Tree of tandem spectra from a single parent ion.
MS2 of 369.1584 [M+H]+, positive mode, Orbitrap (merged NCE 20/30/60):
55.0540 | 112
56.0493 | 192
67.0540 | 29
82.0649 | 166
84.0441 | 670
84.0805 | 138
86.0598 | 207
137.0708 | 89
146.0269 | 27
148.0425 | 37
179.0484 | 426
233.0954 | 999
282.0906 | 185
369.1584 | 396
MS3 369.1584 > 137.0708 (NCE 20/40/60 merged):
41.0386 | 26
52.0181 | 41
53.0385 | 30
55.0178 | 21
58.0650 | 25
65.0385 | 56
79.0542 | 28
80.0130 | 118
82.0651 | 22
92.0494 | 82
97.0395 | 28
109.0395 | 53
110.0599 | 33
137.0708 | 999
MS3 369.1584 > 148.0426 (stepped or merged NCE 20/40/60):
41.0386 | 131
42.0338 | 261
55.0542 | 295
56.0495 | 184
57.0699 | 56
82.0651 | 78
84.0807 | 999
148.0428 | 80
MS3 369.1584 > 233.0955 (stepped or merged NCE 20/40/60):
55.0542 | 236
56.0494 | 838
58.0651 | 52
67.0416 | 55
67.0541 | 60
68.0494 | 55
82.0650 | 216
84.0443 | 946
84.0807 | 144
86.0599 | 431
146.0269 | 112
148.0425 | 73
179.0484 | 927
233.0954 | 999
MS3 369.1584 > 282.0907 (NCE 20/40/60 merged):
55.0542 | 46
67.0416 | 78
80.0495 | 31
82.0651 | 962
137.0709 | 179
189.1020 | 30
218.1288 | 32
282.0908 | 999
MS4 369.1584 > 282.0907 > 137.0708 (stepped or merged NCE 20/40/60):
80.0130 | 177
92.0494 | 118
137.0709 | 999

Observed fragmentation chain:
C16H25N4O4S+ -(C9H16N2O3S)-> C7H9N2O+
C16H25N4O4S+ -(C11H15N3O2)-> C5H10NO2S+
C16H25N4O4S+ -(C7H8N2O)-> C9H17N2O3S+
C16H25N4O4S+ -(C4H9NO)-> C12H16N3O3S+ -(C5H7NO2S)-> C7H9N2O+
Question: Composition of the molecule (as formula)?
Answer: C16H24N4O4S
Question: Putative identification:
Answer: 4-[(3-{[(6-cyclopropylpyridazin-3-yl)oxy]methyl}pyrrolidin-1-yl)sulfonyl]morpholine
Question: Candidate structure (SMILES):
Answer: O=S(=O)(N1CCOCC1)N1CCC(COc2ccc(C3CC3)nn2)C1
